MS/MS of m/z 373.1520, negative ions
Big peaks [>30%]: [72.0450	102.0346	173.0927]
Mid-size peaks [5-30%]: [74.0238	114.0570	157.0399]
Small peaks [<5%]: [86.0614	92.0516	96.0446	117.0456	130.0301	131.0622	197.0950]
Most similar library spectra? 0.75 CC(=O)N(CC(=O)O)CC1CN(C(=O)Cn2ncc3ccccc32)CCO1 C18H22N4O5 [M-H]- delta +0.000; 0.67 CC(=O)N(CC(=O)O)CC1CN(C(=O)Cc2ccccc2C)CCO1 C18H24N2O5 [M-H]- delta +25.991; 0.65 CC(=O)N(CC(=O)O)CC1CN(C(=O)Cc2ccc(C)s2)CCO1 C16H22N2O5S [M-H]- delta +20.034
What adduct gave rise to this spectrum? [M-H]-
Possible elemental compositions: C18H22N4O5 (+0.7 ppm), C14H27FO10 (+1.2 ppm), C11H28ClN6O4P (-1.4 ppm), C12H24F2N4O7 (-5.4 ppm), C14H32FN2O2PS2 (-9.1 ppm); 94 CHNOPSFCl formulas within 10 ppm
MolecularFormula: C18H22N4O5
Product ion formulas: 173.0927 C7H13N2O3-, 157.0399 C9H5N2O-, 102.0346 C7H4N-, 74.0238 C2H4NO2-, 72.0450 C3H6NO-
Do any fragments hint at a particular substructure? 74.0238 = glycinate
Structure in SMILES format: CC(=O)N(CC(=O)O)CC1CN(C(=O)Cc2cnn3ccccc23)CCO1
MS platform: Bruker timsTOF Pro 2
CE: 60 eV
CCS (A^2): 186.1
